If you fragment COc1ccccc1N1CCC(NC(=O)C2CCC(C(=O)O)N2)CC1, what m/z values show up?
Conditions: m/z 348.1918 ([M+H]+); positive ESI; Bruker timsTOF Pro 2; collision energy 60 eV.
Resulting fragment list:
| m/z | rel. int. | ion |
|---|---|---|
| 68.051 | 36 | C4H6N+ |
| 120.045 | 82 | C7H6NO+ |
| 121.053 | 100 | C7H7NO+ |
| 134.061 | 45 | C8H8NO+ |
| 136.076 | 81 | C8H10NO+ |
| 162.092 | 38 | C10H12NO+ |
| 174.092 | 50 | C11H12NO+ |
| 190.123 | 32 | C12H16NO+ |
CCS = 180.4
